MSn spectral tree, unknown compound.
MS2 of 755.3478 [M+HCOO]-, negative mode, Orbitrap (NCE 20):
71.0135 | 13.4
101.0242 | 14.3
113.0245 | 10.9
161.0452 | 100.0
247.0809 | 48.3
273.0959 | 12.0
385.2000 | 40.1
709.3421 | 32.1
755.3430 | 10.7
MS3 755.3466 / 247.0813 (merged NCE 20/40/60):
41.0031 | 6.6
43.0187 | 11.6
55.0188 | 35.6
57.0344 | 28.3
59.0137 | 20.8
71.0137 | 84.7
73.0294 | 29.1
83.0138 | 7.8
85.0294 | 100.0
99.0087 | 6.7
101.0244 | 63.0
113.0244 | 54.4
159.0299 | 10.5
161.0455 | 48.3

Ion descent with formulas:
C37H55O16-, minus C27H40O9 gives C10H15O7-
Which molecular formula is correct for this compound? C36H54O14. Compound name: Strophanthin K. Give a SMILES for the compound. C1(C2CCC3(O)C4CCC5(O)CC(OC6CC(OC)C(OC7OC(CO)C(O)C(O)C7O)C(C)O6)CCC5(C=O)C4CCC23C)=CC(=O)OC1. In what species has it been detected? Strophanthus kombe, Adonis tianschanica, among others.
